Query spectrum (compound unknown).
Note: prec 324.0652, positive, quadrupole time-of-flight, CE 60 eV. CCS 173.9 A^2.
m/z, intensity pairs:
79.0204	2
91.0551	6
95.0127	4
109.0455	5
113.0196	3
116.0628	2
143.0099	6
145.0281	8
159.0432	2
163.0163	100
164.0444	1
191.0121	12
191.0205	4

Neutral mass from [M+H-NH3]+: 324.0652 + 16.0193 = 340.0845 Da.
Formula: C16H12F4N2O2, +2.9 ppm, RDBE 10 (one of 99 candidates at 10 ppm).
Interpretation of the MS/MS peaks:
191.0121 C8H3F4O+, loss of C8H7NO
163.0163 C7H3F4+, loss of C9H7NO2
145.0281 C9H5O2+, loss of C7H5F4N
143.0099 C7H2F3+, loss of C9H8FNO2
Fragment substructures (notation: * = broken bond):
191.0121 *C(=O)c1ccc(F)c(C(F)(F)F)c1
163.0163 *c1ccc(F)c(C(F)(F)F)c1
Verdict: NC(=O)C(NC(=O)c1ccc(F)c(C(F)(F)F)c1)c1ccccc1 (formula C16H12F4N2O2).
